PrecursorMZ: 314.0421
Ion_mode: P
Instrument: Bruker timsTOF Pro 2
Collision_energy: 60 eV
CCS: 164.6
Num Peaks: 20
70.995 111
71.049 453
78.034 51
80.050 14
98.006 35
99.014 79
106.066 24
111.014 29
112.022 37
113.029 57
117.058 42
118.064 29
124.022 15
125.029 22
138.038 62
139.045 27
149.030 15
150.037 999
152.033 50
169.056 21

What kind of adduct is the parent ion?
[M+H]+
Which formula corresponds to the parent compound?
C14H13ClFNO2S
Enter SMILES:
Fc1ccc(Cl)c(OCc2csc(C3CCCO3)n2)c1
